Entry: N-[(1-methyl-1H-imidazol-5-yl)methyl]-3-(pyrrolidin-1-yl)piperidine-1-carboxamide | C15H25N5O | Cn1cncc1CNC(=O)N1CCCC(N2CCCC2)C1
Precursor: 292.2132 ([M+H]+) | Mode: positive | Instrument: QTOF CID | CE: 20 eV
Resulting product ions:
m=84.081;h=13 (C5H10N+)
m=95.061;h=11 (C5H7N2+)
m=138.067;h=98 (C6H8N3O+)
m=155.155;h=100 (C9H19N2+)
m=221.143;h=3 (C11H17N4O+)
m=292.214;h=37 (C15H26N5O+)
Collision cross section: 161.2
